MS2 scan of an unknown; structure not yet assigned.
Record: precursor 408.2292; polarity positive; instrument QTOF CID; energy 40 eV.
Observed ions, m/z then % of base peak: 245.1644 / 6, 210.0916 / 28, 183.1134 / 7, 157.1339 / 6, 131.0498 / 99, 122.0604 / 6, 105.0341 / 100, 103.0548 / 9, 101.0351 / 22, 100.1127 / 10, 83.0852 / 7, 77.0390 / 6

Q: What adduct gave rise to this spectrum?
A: [M+H]+
Q: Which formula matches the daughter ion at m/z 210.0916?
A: C14H12NO+
Q: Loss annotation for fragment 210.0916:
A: C10H18N2O2
Q: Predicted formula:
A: C24H29N3O3
Q: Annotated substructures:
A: amide; benzene ring
Q: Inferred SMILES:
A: O=C(CC(NC(=O)c1ccccc1)c1ccccc1)NCC(=O)NC1CCCCC1
